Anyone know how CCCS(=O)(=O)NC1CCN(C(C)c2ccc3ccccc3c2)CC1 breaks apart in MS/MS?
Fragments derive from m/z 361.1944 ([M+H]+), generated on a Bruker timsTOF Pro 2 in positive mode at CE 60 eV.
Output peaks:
mz,intensity
77.039,6
115.054,20
127.055,18
128.062,15
129.070,21
152.062,4
153.070,48
154.077,31
155.086,100
Collision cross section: 187.8
